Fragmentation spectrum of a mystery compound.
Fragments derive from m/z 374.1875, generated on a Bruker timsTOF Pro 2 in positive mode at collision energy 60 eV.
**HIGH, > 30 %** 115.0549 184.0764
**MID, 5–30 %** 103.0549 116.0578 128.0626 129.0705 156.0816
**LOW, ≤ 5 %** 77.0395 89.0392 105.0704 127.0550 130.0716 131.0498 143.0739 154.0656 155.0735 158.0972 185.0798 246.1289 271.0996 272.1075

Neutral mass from [M+H]+: 374.1875 - 1.0073 = 373.1802 Da.
Got 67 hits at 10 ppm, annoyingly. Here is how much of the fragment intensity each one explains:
C20H24FN3O3 +0.1 ppm, 94%
C21H28NO3P -1.2 ppm, 92%
C22H28ClNO2 -1.7 ppm, 92%
C23H23N3O2 +3.2 ppm, 94%
C13H21F2N9O2 +4.3 ppm, 95%
Parsimony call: C23H23N3O2 (+3.2 ppm, RDBE 14) beats C13H21F2N9O2, which covers the fragments equally but needs more heteroatom kinds.
Fragment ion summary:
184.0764 C12H10NO+, loss of C11H14N2O
156.0816 C11H10N+, loss of C12H14N2O2
129.0705 C10H9+, loss of C13H15N3O2
128.0626 C10H8+, loss of C13H16N3O2
115.0549 C9H7+, loss of C14H17N3O2
103.0549 C8H7+, loss of C15H17N3O2
Q: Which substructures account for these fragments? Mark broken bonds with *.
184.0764 *C(=O)c1ccc(-c2ccccc2)n1C
156.0816 *c1ccc(-c2ccccc2)n1C
103.0549 *CC(*)c1ccccc1
Verdict: 1-(1-methyl-5-phenyl-1H-pyrrole-2-carbonyl)-7-phenyl-1,4-diazepan-5-one, formula C23H23N3O2, SMILES O=C(c1ccc(-c2ccccc2)n1C)N1CCNC(=O)CC1c1ccccc1.
